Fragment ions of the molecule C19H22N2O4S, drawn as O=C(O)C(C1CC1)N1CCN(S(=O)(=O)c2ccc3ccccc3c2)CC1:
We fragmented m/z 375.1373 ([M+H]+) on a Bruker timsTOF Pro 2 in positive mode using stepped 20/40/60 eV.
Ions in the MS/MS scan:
mz = np.array([85.076, 86.084, 96.081, 98.097, 127.055, 137.108, 139.124, 277.101, 289.101, 329.132, 375.138])
intensity = np.array([0.08, 0.02, 0.05, 0.03, 0.08, 0.07, 0.19, 0.27, 0.03, 0.47, 1.00])
CCS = 189.8
